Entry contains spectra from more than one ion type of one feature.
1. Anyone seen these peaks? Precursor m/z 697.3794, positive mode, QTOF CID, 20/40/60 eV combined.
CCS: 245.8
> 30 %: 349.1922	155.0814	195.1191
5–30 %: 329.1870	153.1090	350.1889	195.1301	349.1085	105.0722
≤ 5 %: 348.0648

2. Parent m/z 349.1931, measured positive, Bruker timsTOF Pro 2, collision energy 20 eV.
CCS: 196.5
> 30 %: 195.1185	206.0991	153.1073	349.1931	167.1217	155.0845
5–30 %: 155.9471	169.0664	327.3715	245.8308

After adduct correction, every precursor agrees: 348.1861 from 697.3794 as [2M+H]+; 348.1858 from 349.1931 as [M+H]+.
Write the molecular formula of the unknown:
C19H25FN2O3
Dominant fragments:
from the [M+H]+ precursor, 206.0991 C12H13FNO+, 195.1185 C12H16FO+, 167.1217 C11H16F+, 155.0845 C12H11+, 153.1073 C10H14F+
Deduced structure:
O=C1CC(N(C(=O)CC23CC4CC(CC(F)(C4)C2)C3)C2CC2)C(=O)N1
